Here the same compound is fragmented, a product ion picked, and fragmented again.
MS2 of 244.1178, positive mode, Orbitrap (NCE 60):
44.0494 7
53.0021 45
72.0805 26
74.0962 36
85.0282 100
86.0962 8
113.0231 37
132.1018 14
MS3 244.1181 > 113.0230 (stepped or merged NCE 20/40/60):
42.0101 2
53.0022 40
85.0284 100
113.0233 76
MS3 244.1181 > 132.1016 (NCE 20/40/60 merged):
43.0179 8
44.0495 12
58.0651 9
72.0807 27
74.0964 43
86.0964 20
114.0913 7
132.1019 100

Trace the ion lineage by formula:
C11H18NO5+ -(C6H13NO2)-> C5H5O3+
C11H18NO5+ -(C5H4O3)-> C6H14NO2+
What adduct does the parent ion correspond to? [M+H]+. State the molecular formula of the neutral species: C11H17NO5. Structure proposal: O=C(C=CC(=O)OCC(=O)N(CC)CC)OC. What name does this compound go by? Tepilamide.
